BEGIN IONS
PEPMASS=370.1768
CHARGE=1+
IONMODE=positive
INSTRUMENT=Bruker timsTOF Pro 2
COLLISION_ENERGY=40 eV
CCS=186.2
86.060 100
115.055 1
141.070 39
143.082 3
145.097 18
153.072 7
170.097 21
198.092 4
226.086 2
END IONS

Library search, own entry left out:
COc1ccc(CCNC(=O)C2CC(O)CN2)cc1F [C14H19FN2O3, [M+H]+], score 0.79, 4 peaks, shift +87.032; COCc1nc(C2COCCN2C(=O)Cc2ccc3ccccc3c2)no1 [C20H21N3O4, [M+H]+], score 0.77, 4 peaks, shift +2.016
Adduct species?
[M+H]+
Which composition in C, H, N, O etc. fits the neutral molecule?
C20H23N3O4
Any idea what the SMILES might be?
CNC(=O)C1COCCN1C(=O)CNC(=O)Cc1cccc2ccccc12
